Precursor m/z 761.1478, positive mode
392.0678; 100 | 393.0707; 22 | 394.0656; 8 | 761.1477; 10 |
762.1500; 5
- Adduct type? [2M+Na]+
- Composition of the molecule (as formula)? C18H15N3O4S
- What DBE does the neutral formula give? 13
- MS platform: Bruker timsTOF Pro 2
- CE: 20 eV
- CCS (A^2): 248.4
